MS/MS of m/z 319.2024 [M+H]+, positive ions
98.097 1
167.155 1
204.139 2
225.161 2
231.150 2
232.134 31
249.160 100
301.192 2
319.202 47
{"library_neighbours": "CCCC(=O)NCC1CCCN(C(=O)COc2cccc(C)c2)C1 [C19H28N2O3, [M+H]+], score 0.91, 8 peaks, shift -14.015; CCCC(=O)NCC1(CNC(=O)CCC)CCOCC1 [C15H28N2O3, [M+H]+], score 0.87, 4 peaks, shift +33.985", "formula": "C18H26N2O3", "rdbe": "7", "smiles": "CCCC(=O)NCC1CCCN(C(=O)COc2ccccc2)C1", "instrument": "Bruker timsTOF Pro 2", "collision_energy": "20 eV", "ccs": "176.4"}
